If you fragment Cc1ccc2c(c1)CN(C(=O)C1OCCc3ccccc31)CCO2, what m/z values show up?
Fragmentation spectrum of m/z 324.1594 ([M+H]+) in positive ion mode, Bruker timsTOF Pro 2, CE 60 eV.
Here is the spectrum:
**Minor (0-5%)** 117.0703 [C9H9+] 145.0649 [C10H9O+]
**Moderate (5-30%)** 91.0548 [C7H7+] 162.0921 [C10H12NO+]
**Major (30-100%)** 77.0395 [C6H5+] 79.0552 [C6H7+] 103.0549 [C8H7+] 105.0704 [C8H9+] 115.0547 [C9H7+] 133.0654 [C9H9O+]
